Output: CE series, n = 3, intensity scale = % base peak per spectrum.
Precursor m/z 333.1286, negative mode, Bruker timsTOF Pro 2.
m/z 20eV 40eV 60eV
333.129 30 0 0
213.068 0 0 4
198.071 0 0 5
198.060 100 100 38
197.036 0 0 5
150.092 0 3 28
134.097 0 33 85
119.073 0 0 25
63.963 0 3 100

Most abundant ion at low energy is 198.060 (C9H12NO2S-); at high energy it is 63.963 (O2S-).
- What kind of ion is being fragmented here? [M-H]-
- Key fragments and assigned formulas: 198.060 C9H12NO2S-, 134.097 C9H12N-, 63.963 O2S-
- What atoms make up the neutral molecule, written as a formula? C17H22N2O3S
- Assigned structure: Cc1ccc(S(=O)(=O)NC(CO)c2ccccc2)cc1N(C)C
- Library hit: 3-(dimethylamino)-N-(2-hydroxy-1-phenylethyl)-4-methylbenzene-1-sulfonamide
